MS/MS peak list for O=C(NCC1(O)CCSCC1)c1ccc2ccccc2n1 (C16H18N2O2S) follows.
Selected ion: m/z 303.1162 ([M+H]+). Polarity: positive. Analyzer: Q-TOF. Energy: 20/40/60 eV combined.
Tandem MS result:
77.0387|201 <C6H5+>
79.0542|256 <C6H7+>
85.0107|77 <C4H5S+>
101.0388|73
113.0423|630 <C6H9S+>
115.0394|44
128.0499|999 <C9H6N+>
156.0450|47 <C10H6NO+>
173.0714|52 <C10H9N2O+>
285.1061|590 <C16H17N2OS+>
303.1163|58 <C16H19N2O2S+>
Collision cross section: 175.0
